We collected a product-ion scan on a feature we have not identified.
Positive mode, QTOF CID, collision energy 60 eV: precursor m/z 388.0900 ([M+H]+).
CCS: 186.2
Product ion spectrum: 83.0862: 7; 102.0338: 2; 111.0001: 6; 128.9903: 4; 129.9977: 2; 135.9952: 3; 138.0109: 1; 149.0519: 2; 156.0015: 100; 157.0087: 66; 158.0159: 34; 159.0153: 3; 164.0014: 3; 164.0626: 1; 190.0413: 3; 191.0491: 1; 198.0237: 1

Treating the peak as [M+H]+ leaves a neutral of 388.0900 - 1.0073 = 387.0827 Da.
Of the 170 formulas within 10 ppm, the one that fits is C16H19ClFN3O3S (+2.0 ppm, RDBE 8).
Interpretation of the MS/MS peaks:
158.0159 C7H6ClFN+, loss of C9H14N2O3S
156.0015 C7H4ClFN+, loss of C9H16N2O3S
135.9952 C7H3ClN+, loss of C9H17FN2O3S
128.9903 C6H3ClF+, loss of C10H17N3O3S
111.0001 C6H4Cl+, loss of C10H16FN3O3S
83.0862 C6H11+, loss of C10H9ClFN3O3S
Interpreted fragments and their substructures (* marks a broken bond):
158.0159 *CN(*)c1ccc(Cl)cc1F
156.0015 *CN(*)c1ccc(Cl)cc1F
128.9903 *c1ccc(Cl)cc1F
111.0001 *c1ccc(Cl)cc1*
So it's CS(=O)(=O)N(Cc1noc(C2CCCCC2)n1)c1ccc(Cl)cc1F, which fits C16H19ClFN3O3S.
